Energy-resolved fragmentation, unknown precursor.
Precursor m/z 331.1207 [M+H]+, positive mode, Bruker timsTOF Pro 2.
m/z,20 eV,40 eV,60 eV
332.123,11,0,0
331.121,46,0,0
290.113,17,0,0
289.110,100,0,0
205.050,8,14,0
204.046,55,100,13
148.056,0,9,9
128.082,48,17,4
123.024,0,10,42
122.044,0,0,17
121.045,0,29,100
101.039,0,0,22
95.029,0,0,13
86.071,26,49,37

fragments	289.110 C14H14FN4O2+; 128.082 C5H10N3O+; 95.029 C6H4F+; 86.071 C3H8N3+
formula	C16H15FN4O3
smiles	CC(=O)NCCc1noc(Cc2coc(-c3ccc(F)cc3)n2)n1
